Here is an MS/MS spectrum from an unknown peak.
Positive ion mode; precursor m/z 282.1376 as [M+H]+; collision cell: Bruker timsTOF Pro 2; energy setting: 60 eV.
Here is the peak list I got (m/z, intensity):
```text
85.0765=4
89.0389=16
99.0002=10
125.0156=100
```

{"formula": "C14H20ClN3O", "smiles": "CC(N)C(=O)N1CCN(Cc2cccc(Cl)c2)CC1"}
